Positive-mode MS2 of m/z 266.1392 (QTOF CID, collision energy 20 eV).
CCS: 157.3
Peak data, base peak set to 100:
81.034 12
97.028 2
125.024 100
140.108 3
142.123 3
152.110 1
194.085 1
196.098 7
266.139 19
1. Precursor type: [M+H]+
2. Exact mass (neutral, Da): 265.1314
3. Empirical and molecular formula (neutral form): C14H19NO4
4. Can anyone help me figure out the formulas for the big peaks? 196.098 C10H14NO3+, 140.108 C8H14NO+, 125.024 C6H5O3+, 81.034 C5H5O+
5. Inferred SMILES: O=C(O)c1ccc(CN(CC2CCOC2)C2CC2)o1
